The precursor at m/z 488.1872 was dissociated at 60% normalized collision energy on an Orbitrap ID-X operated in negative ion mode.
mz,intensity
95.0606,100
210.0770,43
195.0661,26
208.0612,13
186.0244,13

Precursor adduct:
[M-H]-
Proposed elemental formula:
C25H27N7O2S
Precursor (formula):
C25H26N7O2S-
Output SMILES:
CCC(Sc1nc2ccccc2c2nc(CCn3nc(C)cc3C)nn12)C(=O)NCc1ccco1
